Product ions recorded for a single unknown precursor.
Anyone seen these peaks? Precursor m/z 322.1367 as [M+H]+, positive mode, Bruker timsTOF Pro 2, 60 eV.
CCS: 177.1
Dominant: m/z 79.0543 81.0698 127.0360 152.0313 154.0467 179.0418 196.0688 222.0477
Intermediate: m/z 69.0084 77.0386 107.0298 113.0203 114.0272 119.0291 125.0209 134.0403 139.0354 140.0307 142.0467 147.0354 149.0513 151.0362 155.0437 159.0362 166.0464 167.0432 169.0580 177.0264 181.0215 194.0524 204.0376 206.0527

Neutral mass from [M+H]+: 322.1367 - 1.0073 = 321.1294 Da.
42 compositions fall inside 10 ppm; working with C16H17F2N3O2 (+1.7 ppm; RDBE 9).
Annotated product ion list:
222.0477 C10H6F2N3O+, loss of C6H12O
206.0527 C10H6F2N3+, loss of C6H12O2
196.0688 C9H8F2N3+, loss of C7H10O2
179.0418 C9H5F2N2+, loss of C7H13NO2
114.0272 C6H4F2+, loss of C10H14N3O2
113.0203 C6H3F2+, loss of C10H15N3O2
81.0698 C6H9+, loss of C10H9F2N3O2
79.0543 C6H7+, loss of C10H11F2N3O2
77.0386 C6H5+, loss of C10H13F2N3O2; phenyl
Bond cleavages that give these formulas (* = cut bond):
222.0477 *C(=O)Nc1cc(-c2cccc(F)c2F)n[nH]1
196.0688 *Nc1cc(-c2cccc(F)c2F)n[nH]1
179.0418 *c1cc(-c2cccc(F)c2F)n[nH]1
114.0272 *c1cccc(F)c1F
The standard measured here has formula C16H17F2N3O2 and structure CC1(C)CCC(C(=O)Nc2cc(-c3cccc(F)c3F)n[nH]2)O1.
